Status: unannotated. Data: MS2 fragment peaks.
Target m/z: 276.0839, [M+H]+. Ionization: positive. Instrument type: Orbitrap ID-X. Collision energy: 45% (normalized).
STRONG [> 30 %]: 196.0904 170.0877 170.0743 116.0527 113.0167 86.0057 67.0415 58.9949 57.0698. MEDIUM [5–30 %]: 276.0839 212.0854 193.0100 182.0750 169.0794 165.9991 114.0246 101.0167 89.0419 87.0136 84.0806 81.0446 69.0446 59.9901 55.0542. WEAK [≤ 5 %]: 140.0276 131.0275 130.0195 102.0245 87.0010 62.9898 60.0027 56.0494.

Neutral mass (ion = [M+H]+): 276.0839 - 1.0073 = 275.0766 Da.
16 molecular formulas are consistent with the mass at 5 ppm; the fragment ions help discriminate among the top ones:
C8H11F2N7S +0.6 ppm, 85%
C18H13NS -0.9 ppm, 55%
C10H17N3O2S2 +1.5 ppm, 100%
C9H19ClFNO3S +2.9 ppm, 59%
C8H19FNO4PS +3.6 ppm, 71%
The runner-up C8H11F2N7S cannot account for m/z 196.0904, which C10H17N3O2S2 explains as C9H14N3S+.
Given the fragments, C10H17N3O2S2 is the most plausible formula (+1.5 ppm; RDBE 4).
Fragment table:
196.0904 C9H14N3S+, loss of CH4O2S
170.0743 C7H12N3S+, loss of C3H6O2S
169.0794 C8H13N2S+, loss of C2H5NO2S
87.0136 C3H5NS+, loss of C7H13N2O2S
86.0057 C3H4NS+, loss of C7H14N2O2S
58.9949 C2H3S+, loss of C8H15N3O2S
57.0698 C4H9+, loss of C6H9N3O2S2; butyl cation
Compound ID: 3-tert-butyl-5-(3-methanesulfonylazetidin-1-yl)-1,2,4-thiadiazole; molecular formula C10H17N3O2S2; SMILES CC(C)(C)c1nsc(N2CC(S(C)(=O)=O)C2)n1
